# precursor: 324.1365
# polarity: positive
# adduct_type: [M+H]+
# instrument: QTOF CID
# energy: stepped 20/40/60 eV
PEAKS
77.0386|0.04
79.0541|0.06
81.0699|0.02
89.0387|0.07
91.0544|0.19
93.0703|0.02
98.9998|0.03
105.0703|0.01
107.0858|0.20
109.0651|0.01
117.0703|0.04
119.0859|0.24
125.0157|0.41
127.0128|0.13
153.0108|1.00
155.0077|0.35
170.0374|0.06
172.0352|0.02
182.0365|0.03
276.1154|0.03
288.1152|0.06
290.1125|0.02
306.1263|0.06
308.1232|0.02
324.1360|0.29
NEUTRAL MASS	323.1288
PRECURSOR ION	C17H23ClNO3+
FRAGMENTS	153.0108 C8H6ClO+, 125.0157 C7H6Cl+, 119.0859 C9H11+
DIAGNOSTIC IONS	125.0157 = chlorobenzyl; 77.0386 = phenyl
FORMULA	C17H22ClNO3
RDBE	7
GROUPS	amide; alcohol; benzene ring; aryl chloride
SMILES	Cc1cc(Cl)ccc1C(=O)NCC12CCC(CO)(CC1)OC2
